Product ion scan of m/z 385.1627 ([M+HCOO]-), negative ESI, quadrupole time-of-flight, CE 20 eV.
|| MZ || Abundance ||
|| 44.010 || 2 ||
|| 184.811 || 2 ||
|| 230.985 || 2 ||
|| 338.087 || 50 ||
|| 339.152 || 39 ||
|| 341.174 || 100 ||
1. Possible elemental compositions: C17H20N6O2 (-0.8 ppm), C12H23F3N6S (-3.5 ppm), C17H25FN2O2S (+7.1 ppm); 45 CHNOPSFCl formulas within 10 ppm
2. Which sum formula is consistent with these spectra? C17H20N6O2
3. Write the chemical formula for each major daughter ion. 341.174 C17H21N6O2-
4. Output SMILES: CCCc1noc2ncc(C(=O)N3CCn4c(CC)nnc4C3)cc12
